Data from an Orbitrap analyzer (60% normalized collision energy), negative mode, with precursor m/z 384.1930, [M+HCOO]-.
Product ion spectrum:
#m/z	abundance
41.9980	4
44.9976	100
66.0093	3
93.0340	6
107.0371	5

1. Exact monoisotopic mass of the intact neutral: 339.1947
2. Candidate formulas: C20H25N3O2 (+0.4 ppm), C17H26FN3O3 (-3.0 ppm), C18H30NO3P (-4.5 ppm); 14 CHNOPSFCl formulas within 5 ppm
3. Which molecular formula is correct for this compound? C20H25N3O2
4. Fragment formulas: 107.0371 C6H5NO-, 93.0340 C6H5O-, 41.9980 CNO-
5. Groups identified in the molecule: methoxy, aniline nitrogen, urea, benzene ring
6. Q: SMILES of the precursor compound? COc1ccccc1NC(=O)NCCc1ccc2c(c1)CCCN2C
